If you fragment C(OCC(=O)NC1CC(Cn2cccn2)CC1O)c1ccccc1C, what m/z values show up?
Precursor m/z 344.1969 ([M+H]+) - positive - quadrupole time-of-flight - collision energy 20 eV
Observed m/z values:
m/z        abundance  ion
================================
105.070    100        C8H9+
172.098    5          C8H14NO3+
173.107    4
222.125    6          C11H16N3O2+
251.154    3
326.187    29         C19H24N3O2+
344.197    38         C19H26N3O3+
